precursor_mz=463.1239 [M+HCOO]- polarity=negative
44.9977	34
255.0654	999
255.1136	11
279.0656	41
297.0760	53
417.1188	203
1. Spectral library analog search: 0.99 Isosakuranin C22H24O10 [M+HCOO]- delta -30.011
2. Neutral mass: 418.1264
3. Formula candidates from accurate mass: C21H21F2N2O3P (-0.2 ppm), C12H28Cl2N8S2 (+0.4 ppm), C21H22O9 (-1.6 ppm), C25H23ClN2S (-3.2 ppm), C15H27ClO11 (+3.6 ppm); 110 CHNOPSFCl formulas within 5 ppm
4. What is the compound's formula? C21H22O9
5. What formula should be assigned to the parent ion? C22H23O11-
6. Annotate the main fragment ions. 417.1188 C21H21O9-; 297.0760 C17H13O5-; 279.0656 C17H11O4-; 255.0654 C15H11O4-; 44.9977 CHO2-
7. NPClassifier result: Shikimates and Phenylpropanoids > Flavonoids > Flavanones
8. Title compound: Pinocembrin-7-O-D-glucoside
9. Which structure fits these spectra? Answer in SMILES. O=C1CC(c2ccccc2)Oc2cc(OC3OC(CO)C(O)C(O)C3O)cc(O)c21
10. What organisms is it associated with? Viscum articulatum, Viscum coloratum
11. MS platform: Orbitrap ID-X
12. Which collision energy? NCE 20%
